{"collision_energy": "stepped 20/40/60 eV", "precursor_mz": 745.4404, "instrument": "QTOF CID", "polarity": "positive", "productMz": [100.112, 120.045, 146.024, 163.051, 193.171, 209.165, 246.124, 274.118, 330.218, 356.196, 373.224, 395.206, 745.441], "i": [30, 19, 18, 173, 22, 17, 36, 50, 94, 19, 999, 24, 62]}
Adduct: [2M+H]+
Formula: C20H28N4O3
Precursor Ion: C40H57N8O6+
Groups: amide, urea, benzene ring, piperidine
Smiles: CC1CCCN(C(=O)C2CCN(C(=O)c3cccc(NC(N)=O)c3)CC2)C1
